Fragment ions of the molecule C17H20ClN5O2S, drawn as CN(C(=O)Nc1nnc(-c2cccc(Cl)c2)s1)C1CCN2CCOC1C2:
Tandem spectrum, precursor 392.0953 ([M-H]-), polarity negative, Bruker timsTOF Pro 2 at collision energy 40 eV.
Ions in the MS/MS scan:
- Peak: 223.121, Intensity: 100
- Peak: 209.990, Intensity: 62 C8H5ClN3S-
- Peak: 392.096, Intensity: 59 C17H19ClN5O2S-
- Peak: 127.088, Intensity: 49 C6H11N2O-
- Peak: 319.043, Intensity: 24 C14H12ClN4OS-
- Peak: 195.089, Intensity: 21
- Peak: 193.108, Intensity: 10
- Peak: 82.066, Intensity: 9 C5H8N-
